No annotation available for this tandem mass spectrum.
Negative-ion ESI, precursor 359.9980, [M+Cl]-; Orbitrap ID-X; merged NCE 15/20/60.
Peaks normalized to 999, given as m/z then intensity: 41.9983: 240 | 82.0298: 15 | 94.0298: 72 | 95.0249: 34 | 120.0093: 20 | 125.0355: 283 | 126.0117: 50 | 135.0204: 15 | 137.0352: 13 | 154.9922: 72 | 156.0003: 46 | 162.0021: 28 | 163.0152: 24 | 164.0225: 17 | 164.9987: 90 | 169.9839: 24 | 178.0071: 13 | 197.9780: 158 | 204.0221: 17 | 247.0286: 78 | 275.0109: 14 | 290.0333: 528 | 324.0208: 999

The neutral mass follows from [M+Cl]- as 359.9980 - 34.9694 = 325.0286 Da.
Taking C13H12ClN3O3S from the 47 candidates at 5 ppm (-0.6 ppm error, RDBE 9).
How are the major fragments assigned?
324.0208 C13H11ClN3O3S-, loss of hydrogen chloride (ClH)
197.9780 C8H5ClNOS-, loss of C5H7ClN2O2
154.9922 C5H3N2O2S-, loss of C8H9Cl2NO
126.0117 C6H5ClN-, loss of C7H7ClN2O3S
125.0355 C5H5N2O2-, loss of C8H7Cl2NOS
95.0249 C4H3N2O-, loss of C9H9Cl2NO2S
41.9983 CNO-, loss of C12H12Cl2N2O2S; cyanate
The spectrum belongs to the C13H12ClN3O3S compound O=C(CSCc1cc(=O)[nH]c(=O)[nH]1)Nc1ccc(Cl)cc1.
